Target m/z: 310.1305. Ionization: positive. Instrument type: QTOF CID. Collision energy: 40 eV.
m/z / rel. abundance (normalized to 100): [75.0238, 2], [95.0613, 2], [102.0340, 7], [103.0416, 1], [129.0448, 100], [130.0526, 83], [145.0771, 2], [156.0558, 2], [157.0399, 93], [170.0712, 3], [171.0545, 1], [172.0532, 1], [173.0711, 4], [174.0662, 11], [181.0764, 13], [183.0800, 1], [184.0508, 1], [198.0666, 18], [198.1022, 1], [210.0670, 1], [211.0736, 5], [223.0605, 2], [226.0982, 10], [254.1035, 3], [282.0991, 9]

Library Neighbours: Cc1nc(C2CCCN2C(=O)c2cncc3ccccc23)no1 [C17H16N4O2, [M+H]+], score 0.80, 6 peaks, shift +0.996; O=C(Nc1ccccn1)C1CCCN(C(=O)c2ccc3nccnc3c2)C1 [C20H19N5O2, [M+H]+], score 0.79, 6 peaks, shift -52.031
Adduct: [M+H]+
Formula: C16H15N5O2
Smiles: Cc1nc(C2(NC(=O)c3ccnc4ccncc34)CCC2)no1
